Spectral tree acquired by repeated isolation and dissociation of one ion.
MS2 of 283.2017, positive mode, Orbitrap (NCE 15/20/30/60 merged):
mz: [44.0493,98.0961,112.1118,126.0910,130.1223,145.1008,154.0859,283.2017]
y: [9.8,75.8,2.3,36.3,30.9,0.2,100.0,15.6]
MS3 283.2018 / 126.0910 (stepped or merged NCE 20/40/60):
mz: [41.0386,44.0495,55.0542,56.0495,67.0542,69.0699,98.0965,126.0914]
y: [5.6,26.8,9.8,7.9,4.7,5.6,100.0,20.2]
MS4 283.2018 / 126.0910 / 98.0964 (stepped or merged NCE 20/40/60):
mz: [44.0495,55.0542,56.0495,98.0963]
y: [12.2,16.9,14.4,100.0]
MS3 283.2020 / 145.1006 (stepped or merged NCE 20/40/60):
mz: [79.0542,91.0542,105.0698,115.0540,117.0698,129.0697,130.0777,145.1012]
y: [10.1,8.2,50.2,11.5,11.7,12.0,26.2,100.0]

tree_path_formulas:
C15H27N2O3+, minus C8H15NO2 gives C7H12NO+, minus CO gives C6H12N+
{"adduct": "[M+H]+", "formula": "C15H26N2O3", "smiles": "O=C1CCCCCN1CC(=O)N1CCCCC1CCO"}
